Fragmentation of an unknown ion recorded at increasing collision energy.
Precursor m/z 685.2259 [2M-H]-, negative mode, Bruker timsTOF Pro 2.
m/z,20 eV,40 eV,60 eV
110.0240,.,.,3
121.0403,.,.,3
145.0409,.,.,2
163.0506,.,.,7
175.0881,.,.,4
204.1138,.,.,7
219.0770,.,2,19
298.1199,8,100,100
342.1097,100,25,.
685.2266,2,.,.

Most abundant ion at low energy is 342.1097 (C17H16N3O5-); at high energy it is 298.1199 (C16H16N3O3-).
Which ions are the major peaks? 342.1097 C17H16N3O5-; 298.1199 C16H16N3O3-; 219.0770 C11H11N2O3-. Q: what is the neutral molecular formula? C17H17N3O5. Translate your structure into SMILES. O=C(O)c1cccc(C(=O)NC2CCN(C(=O)c3ccoc3)CC2)n1.
